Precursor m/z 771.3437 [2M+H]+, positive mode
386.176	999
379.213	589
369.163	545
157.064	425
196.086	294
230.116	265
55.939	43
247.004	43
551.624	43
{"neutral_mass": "385.1678", "formula": "C25H23NO3", "groups": "carboxylic acid, amide, benzene ring", "smiles": "O=C(O)C(CNC(=O)C1C2Cc3ccccc3C21)Cc1ccc2ccccc2c1", "instrument": "Bruker timsTOF Pro 2", "collision_energy": "40 eV", "ccs": "263.1"}
